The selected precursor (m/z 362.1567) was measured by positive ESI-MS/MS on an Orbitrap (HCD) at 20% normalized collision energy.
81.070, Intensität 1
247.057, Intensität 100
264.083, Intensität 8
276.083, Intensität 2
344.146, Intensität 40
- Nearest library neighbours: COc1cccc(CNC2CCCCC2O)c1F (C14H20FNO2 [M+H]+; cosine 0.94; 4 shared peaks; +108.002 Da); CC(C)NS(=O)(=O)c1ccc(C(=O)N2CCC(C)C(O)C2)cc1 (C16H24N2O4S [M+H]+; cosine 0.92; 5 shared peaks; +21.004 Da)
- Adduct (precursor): [M+H]+
- Candidate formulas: C20H21F2NO3 (+1.3 ppm), C17H22F3NO4 (-1.9 ppm), C12H28FN3O4S2 (-3.1 ppm); 37 CHNOPSFCl formulas within 5 ppm
- What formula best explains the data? C20H21F2NO3
- Which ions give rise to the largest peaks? 344.146 C20H20F2NO2+; 264.083 C14H12F2NO2+; 247.057 C14H9F2O2+
- Putative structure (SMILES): COc1ccc(-c2ccc(C(=O)NCCC3(O)CCC3)c(F)c2)c(F)c1
